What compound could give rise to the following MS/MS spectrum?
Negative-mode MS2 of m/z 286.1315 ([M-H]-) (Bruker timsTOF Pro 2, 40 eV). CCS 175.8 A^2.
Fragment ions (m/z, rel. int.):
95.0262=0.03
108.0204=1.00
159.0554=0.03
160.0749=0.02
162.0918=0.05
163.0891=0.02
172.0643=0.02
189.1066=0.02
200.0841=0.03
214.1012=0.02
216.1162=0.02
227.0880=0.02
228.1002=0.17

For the [M-H]- case the neutral comes to 286.1315 + 1.0073 = 287.1388 Da.
Elemental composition C14H17N5O2 (+1.9 ppm, RDBE 9), picked from 19 formulas within 10 ppm.
MS2 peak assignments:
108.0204 C4H2N3O-, loss of C10H14N2O
95.0262 C4H3N2O-, loss of C10H13N3O
Cleavage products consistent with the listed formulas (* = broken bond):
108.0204 *C(=O)Nc1cnn(*)c1
Result: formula C14H17N5O2, SMILES CN(C)c1cccc(C(=O)Nc2cnn(CC(N)=O)c2)c1
